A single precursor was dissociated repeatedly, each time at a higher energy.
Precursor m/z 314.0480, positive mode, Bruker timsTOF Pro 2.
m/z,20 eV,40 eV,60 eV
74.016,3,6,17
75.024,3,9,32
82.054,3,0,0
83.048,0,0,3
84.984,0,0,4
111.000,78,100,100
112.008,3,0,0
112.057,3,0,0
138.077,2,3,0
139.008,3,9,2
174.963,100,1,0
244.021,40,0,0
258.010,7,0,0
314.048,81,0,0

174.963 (C6H4ClO2S+) rules the low-energy spectrum, and 111.000 (C6H4Cl+) rules the high-energy one.
Q: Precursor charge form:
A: [M+H]+
Q: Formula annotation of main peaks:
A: 244.021 C10H11ClNO2S+, 174.963 C6H4ClO2S+, 111.000 C6H4Cl+, 75.024 C6H3+, 74.016 C6H2+
Q: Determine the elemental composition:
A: C11H12ClN5O2S
Q: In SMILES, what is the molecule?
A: O=S(=O)(c1cccc(Cl)c1)N1CCC(c2nn[nH]n2)C1
